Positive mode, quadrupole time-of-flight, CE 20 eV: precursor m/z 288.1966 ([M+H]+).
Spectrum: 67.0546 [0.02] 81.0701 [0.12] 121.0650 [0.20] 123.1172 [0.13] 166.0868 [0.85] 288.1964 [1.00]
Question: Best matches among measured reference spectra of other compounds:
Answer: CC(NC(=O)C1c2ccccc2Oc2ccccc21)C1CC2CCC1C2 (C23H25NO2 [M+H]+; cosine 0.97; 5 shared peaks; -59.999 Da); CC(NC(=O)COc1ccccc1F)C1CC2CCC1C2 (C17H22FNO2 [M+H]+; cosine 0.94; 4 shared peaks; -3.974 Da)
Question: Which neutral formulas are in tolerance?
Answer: C15H26FNO3 (-1.2 ppm), C18H25NO2 (+2.8 ppm), C13H25F4NO (+7.3 ppm), C11H22FN7O (+8.1 ppm), C13H23F2N5 (-9.8 ppm); 9 CHNOPSFCl formulas within 10 ppm
Question: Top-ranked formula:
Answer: C18H25NO2
Question: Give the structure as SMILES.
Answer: COc1ccc(CC(=O)NC(C)C2CC3CCC2C3)cc1
